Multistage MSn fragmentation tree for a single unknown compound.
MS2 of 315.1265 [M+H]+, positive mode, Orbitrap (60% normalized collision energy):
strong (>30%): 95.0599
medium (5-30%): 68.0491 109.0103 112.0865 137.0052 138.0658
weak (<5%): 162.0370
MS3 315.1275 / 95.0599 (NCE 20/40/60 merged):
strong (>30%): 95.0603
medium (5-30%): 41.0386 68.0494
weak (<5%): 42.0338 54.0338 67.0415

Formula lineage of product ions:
C16H19N4OS+, minus C11H12N2OS gives C5H7N2+
Best-fit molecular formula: C16H18N4OS. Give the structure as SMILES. O=C(CC(c1ccsc1)n1cccc1)NCCc1cnc[nH]1.
